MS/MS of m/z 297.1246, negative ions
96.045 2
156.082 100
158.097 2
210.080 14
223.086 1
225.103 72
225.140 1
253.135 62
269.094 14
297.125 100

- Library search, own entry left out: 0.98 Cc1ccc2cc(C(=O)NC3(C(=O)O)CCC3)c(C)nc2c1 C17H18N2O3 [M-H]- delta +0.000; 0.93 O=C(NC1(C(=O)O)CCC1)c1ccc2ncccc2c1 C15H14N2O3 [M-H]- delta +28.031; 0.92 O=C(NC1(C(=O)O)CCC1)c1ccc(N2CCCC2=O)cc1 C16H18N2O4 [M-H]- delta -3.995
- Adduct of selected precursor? [M-H]-
- Composition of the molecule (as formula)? C17H18N2O3
- Give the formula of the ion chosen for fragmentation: C17H17N2O3-
- What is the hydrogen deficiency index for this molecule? 10
- SMILES: Cc1ccc2nc(C)c(C(=O)NC3(C(=O)O)CCC3)cc2c1
- Which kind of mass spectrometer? Bruker timsTOF Pro 2
- CE: 20/40/60 eV combined
- Collision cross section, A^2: 180.6
